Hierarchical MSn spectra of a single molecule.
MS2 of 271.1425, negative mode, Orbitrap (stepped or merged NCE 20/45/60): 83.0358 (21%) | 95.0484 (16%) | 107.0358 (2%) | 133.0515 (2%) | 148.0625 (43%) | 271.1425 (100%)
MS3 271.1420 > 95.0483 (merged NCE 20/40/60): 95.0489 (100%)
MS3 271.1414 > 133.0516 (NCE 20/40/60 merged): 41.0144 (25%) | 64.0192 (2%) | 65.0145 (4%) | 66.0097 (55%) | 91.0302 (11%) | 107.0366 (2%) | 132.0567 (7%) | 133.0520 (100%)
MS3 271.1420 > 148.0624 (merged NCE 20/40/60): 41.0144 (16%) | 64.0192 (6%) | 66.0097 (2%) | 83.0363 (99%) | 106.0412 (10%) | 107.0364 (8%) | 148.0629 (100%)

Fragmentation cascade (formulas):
C12H15N8- -(C8H10N5)-> C4H5N3-
C12H15N8- -(C6H10N4)-> C6H5N4-
C12H15N8- -(C6H9N3)-> C6H6N5-
1. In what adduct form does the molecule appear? [M-H]-
2. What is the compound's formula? C12H16N8
3. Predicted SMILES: Cc1cc(NCCc2nnc(C)n2C)n2ncnc2n1
